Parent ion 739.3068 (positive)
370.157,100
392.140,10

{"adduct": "[2M+H]+", "formula": "C20H20FN3O3", "precursor_ion": "C40H41F2N6O6+", "instrument": "Bruker timsTOF Pro 2", "collision_energy": "20 eV", "ccs": "255.0"}
